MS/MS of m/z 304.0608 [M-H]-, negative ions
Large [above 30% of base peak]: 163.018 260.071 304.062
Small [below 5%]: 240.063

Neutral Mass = 305.0675
Formula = C13H11F4NO3
Groups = carboxylic acid, amide, benzene ring, pyrrolidine, trifluoromethyl, aryl fluoride
Name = 1-[4-fluoro-2-(trifluoromethyl)benzoyl]pyrrolidine-3-carboxylic acid
Smiles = O=C(O)C1CCN(C(=O)c2ccc(F)cc2C(F)(F)F)C1
Instrument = Bruker timsTOF Pro 2
Collision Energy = 20 eV
Ccs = 161.5
